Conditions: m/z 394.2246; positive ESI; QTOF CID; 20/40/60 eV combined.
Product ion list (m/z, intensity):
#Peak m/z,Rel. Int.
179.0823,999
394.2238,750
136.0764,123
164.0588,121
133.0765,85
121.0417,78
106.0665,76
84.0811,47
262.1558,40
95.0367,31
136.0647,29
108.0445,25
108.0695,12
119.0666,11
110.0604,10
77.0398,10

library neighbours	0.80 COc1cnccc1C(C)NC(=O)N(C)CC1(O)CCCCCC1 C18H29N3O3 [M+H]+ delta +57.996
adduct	[M+H]+
formula	C22H27N5O2
fragments	179.0823 C9H11N2O2+; 136.0764 C8H10NO+; 133.0765 C8H9N2+; 106.0665 C7H8N+; 84.0811 C5H10N+
smiles	COc1cnccc1C(C)NC(=O)N1CCC(n2c(C)nc3ccccc32)CC1
